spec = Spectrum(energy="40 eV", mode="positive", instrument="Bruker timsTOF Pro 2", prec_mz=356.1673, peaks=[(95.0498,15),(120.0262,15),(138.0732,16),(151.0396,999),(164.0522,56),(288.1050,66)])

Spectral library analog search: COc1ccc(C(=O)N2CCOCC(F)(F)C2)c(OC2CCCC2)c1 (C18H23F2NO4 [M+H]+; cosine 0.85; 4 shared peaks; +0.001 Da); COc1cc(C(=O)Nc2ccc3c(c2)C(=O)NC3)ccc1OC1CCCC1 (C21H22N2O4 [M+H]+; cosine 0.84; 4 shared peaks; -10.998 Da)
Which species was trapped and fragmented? [M+H]+
Q: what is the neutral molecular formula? C18H23F2NO4
Elemental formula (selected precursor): C18H24F2NO4+
Compound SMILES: COc1ccc(C(=O)N2CCOC(C(F)F)C2)c(OC2CCCC2)c1
Name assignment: 4-[2-(cyclopentyloxy)-4-methoxybenzoyl]-2-(difluoromethyl)morpholine
